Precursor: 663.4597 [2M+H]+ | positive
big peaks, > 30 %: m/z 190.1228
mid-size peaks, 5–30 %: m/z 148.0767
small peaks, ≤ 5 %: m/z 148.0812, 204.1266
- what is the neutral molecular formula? C19H29N3O2
- Common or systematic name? 4-[ethyl(propan-2-yl)amino]-N-[1-(2-oxopyrrolidin-1-yl)propan-2-yl]benzamide
- Predicted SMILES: CCN(c1ccc(C(=O)NC(C)CN2CCCC2=O)cc1)C(C)C
- Instrument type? Bruker timsTOF Pro 2
- CE: 60 eV
- Collision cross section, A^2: 266.9
